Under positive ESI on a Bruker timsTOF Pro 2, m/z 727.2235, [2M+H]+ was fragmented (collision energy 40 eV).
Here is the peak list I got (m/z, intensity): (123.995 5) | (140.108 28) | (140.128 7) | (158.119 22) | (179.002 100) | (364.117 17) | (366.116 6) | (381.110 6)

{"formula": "C16H18ClN5O3", "fragments": "364.117 C16H19ClN5O3+; 158.119 C8H16NO2+; 140.108 C8H14NO+", "smiles": "O=C(O)CCC1CCCCN1C(=O)c1ccc(-n2cnnn2)cc1Cl"}
